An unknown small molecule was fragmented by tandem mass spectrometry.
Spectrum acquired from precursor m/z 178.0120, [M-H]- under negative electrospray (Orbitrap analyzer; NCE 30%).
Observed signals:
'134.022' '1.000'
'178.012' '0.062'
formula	C6H4F3NO2
smiles	O=C(O)c1ccc(C(F)(F)F)[nH]1
